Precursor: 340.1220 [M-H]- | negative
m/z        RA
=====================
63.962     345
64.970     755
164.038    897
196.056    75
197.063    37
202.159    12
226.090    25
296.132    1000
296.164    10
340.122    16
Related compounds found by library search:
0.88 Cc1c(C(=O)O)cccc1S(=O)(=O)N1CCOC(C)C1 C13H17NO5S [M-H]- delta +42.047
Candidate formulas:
C19H20ClN3O (-0.6 ppm), C16H23NO5S (-1.2 ppm), C14H20ClF4N3 (+3.2 ppm), C9H20FN7O4S (+3.3 ppm), C13H24FNO6S (-4.6 ppm); 25 CHNOPSFCl formulas within 5 ppm
Formula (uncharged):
C16H23NO5S
How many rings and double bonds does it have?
6
Putative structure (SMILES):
Cc1cc(C)c(S(=O)(=O)N(C)C2CCOC2)c(C)c1CC(=O)O
MS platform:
Orbitrap ID-X
Energy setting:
stepped or merged NCE 15/20/60
